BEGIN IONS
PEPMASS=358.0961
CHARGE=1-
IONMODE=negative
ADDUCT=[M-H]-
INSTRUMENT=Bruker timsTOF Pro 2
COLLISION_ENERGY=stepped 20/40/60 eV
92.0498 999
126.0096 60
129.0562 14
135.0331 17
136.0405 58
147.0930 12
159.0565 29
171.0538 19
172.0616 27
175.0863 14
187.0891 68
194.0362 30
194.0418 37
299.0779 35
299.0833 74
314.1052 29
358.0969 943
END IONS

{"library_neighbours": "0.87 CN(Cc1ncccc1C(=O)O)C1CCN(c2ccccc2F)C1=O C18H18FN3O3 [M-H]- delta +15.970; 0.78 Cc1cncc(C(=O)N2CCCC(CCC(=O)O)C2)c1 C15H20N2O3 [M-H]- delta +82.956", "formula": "C18H18ClN3O3", "smiles": "c1cccc(N2CCC(N(C)Cc3ncccc3C(=O)O)C2=O)c1Cl", "name": "2-({[1-(2-chlorophenyl)-2-oxopyrrolidin-3-yl](methyl)amino}methyl)pyridine-3-carboxylic acid"}
